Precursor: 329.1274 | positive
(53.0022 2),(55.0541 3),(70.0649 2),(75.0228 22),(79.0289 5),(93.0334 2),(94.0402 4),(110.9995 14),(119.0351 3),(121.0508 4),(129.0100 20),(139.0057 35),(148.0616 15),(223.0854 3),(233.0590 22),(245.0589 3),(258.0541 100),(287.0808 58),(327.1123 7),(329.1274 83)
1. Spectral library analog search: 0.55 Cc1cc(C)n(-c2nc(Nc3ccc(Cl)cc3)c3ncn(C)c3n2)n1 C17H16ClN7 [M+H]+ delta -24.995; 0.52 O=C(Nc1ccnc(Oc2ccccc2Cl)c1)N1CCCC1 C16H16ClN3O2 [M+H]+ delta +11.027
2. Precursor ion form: [M+H]+
3. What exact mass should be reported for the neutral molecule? 328.1203
4. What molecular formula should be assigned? C16H17ClN6
5. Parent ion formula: C16H18ClN6+
6. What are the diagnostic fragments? 70.0649 = pyrrolinium (proline/pyrrolidine immonium)
7. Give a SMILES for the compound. Cn1ncc2c(Nc3cccc(Cl)c3)nc(N3CCCC3)nc21
8. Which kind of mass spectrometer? Orbitrap ID-X, MSn scans merged into one pseudo-MS2
9. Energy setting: merged NCE 15/20/40/60
